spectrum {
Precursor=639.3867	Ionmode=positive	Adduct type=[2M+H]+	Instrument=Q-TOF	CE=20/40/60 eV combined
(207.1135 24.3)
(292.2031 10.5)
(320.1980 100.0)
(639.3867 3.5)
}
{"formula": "C17H25N3O3", "smiles": "CC(C)CC1C(=O)NCCN1C(=O)c1cc(C(C)C)[nH]c(=O)c1", "name": "4-[2-hydroxy-6-(propan-2-yl)pyridine-4-carbonyl]-3-(2-methylpropyl)piperazin-2-one"}
